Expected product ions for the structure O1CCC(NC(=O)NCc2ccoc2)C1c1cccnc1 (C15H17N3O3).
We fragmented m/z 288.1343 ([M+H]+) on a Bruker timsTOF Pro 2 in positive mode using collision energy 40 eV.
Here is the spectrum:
big peaks (over 30%):
191.082 148.077 135.093 81.034 130.066 147.093 118.066
mid-size peaks (5 to 30%):
120.081
Ion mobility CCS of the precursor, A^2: 162.4
